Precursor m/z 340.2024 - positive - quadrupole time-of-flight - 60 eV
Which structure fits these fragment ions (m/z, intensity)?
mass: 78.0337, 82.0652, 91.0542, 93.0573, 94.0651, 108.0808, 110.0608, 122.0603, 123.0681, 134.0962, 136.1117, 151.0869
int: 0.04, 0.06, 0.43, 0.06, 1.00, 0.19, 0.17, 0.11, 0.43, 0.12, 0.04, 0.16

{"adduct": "[M+H]+", "formula": "C20H25N3O2", "smiles": "Cn1ccc(CN2CCC(NC(=O)Cc3ccccc3)CC2)cc1=O"}
